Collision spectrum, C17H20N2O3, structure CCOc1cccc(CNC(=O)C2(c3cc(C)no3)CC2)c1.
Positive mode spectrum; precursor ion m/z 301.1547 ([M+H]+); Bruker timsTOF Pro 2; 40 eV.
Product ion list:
- TALL [> 30 %]: 135.081 / 107.050 / 91.055
- MEDIUM [5–30 %]: 79.055 / 77.040 / 94.066 / 105.070
- SHORT [≤ 5 %]: 81.034 / 107.086 / 82.030
Collision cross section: 176.4
